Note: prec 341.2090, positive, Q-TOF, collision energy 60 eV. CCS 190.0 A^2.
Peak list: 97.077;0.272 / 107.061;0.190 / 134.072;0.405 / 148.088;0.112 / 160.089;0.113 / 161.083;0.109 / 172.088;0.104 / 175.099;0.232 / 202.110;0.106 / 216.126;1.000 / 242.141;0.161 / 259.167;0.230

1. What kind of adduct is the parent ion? [M+H]+
2. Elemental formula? C18H24N6O
3. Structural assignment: Cc1cc(C)n(-c2ccc(N3CCN(C(=O)C4CCC4)CC3)nn2)n1
